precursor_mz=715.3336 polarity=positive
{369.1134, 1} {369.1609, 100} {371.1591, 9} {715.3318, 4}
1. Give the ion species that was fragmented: [2M+Na]+
2. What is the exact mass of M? 346.1715
3. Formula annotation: C19H26N2O2S
4. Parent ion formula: C38H52N4NaO4S2+
5. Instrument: Bruker timsTOF Pro 2
6. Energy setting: 20/40/60 eV combined
7. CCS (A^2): 266.4
